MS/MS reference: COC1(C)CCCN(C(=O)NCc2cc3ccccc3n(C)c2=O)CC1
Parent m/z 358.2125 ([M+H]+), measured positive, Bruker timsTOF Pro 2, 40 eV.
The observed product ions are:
**Dominant** 172.0761
**Intermediate** 112.1123, 144.0813
**Minor** 83.0858, 95.0857, 102.0551, 215.0819
CCS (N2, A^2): 187.2
